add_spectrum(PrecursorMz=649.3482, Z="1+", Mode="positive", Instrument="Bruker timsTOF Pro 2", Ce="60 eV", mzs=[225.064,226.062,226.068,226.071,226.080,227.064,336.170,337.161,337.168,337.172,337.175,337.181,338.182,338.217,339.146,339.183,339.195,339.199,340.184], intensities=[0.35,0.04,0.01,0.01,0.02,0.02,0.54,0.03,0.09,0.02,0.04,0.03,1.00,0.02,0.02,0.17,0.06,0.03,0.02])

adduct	[2M+Na]+
neutral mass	313.1790
formula	C18H23N3O2
smiles	CC(N(C)C(=O)CCn1ncc(=O)c2ccccc21)C1(C)CC1
